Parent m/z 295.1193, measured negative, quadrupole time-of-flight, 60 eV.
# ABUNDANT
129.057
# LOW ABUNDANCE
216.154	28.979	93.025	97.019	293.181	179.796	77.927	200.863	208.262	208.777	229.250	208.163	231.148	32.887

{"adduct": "[M-H]-", "formula": "C16H16N4O2", "smiles": "C(NC(=O)c1cc2ccc(C)cc2[nH]1)c1nnc(C2CC2)o1"}
